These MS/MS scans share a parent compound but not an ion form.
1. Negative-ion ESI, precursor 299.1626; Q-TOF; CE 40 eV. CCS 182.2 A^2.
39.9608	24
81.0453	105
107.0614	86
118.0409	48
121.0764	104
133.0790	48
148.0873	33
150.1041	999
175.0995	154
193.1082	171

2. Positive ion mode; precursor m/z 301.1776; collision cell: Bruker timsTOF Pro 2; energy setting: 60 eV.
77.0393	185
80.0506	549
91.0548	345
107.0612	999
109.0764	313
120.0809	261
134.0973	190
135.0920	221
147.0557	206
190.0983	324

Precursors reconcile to 300.1699 from 299.1626 as [M-H]-, 300.1703 from 301.1776 as [M+H]+.
1. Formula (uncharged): C15H20N6O
2. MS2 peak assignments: from the [M+H]+ precursor, 190.0983 C10H12N3O+; 120.0809 C8H10N+; 109.0764 C6H9N2+; 107.0612 C6H7N2+; 80.0506 C5H6N+
3. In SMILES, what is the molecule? Cc1cnc(CN2CCCC(c3cc(C(N)=O)[nH]n3)C2)cn1
